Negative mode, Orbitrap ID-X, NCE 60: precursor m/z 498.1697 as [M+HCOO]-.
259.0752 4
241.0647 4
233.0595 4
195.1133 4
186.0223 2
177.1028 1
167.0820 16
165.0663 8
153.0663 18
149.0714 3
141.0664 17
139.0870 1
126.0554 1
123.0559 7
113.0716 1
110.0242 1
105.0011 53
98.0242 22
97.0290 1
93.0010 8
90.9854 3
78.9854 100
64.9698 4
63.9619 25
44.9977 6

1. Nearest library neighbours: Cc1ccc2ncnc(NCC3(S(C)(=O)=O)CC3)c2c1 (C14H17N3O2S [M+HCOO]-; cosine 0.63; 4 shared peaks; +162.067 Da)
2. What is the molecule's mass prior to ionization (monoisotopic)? 453.1722
3. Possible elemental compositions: C16H28F5N3O4S (-1.3 ppm), C24H27N3O4S (-1.6 ppm), C11H23F4N9O6 (+1.7 ppm), C17H29F6N3S2 (+1.7 ppm); 108 CHNOPSFCl formulas within 5 ppm
4. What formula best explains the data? C24H27N3O4S
5. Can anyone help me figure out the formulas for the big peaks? 153.0663 C7H9N2O2-, 105.0011 C3H5O2S-, 98.0242 C4H4NO2-, 78.9854 CH3O2S-, 63.9619 O2S-
6. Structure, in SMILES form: O=C(NCCN1CCS(=O)(=O)CC1)C1CC(=O)N(c2ccc3c(c2)Cc2ccccc2-3)C1
